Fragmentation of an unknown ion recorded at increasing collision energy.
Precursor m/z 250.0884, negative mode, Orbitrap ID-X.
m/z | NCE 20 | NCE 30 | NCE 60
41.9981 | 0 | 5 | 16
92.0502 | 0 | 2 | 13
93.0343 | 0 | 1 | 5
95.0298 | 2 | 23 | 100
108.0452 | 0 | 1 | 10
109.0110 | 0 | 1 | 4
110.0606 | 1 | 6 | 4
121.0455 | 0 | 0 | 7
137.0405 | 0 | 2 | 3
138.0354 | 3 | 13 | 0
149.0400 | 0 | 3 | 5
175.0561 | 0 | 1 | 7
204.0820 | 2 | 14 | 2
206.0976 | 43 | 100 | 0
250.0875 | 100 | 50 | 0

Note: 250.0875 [C13H13FNO3-] is the top peak at low CE, replaced by 95.0298 [C6H4F-] once the energy is high.
1. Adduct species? [M-H]-
2. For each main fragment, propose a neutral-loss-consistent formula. 206.0976 C12H13FNO-, 204.0820 C12H11FNO-, 108.0452 C6H6NO-, 95.0298 C6H4F-, 92.0502 C6H6N-, 41.9981 CNO-
3. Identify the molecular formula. C13H14FNO3
4. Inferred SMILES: O=C(O)C1CCN(C(=O)c2ccc(F)cc2)CC1
